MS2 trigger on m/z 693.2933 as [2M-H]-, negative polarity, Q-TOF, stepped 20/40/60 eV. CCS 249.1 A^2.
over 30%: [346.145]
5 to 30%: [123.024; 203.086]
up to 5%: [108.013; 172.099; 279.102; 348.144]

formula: C14H25N3O5S
fragments: 123.024 C2H7N2O2S-
smiles: O=C(O)C1(COC)CCN(S(=O)(=O)N(CC)CC(C)C#N)CC1
